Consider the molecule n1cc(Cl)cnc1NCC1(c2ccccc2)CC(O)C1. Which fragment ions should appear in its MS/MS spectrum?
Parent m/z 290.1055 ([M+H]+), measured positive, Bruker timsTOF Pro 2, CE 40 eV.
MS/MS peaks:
# m/z (Th),Abund (%),Annotation
91.055,37,C7H7+
103.006,3,
105.034,2,
105.071,7,C8H9+
112.991,3,C4H2ClN2+
115.055,11,C9H7+
117.071,2,C9H9+
127.055,17,C10H7+
128.062,100,C10H8+
129.009,2,
130.017,23,C4H5ClN3+
141.071,6,C11H9+
142.017,15,C5H5ClN3+
143.086,20,C11H11+
154.017,19,C6H5ClN3+
230.048,14,C12H9ClN3+
Collision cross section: 165.0
